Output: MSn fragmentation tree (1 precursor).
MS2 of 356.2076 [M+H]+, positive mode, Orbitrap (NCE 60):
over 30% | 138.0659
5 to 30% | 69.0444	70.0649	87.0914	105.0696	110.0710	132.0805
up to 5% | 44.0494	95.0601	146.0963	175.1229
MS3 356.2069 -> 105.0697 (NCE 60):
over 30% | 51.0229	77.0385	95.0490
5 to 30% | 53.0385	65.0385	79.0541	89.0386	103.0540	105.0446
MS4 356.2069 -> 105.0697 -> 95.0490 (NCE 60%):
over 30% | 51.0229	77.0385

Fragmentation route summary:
C19H26N5O2+ -(C11H17N5O2)-> C8H9+
1. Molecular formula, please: C19H25N5O2
2. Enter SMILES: Cc1ccc(CC(=O)N2CCN(C(=O)Nc3cc(C)nn3C)CC2)cc1
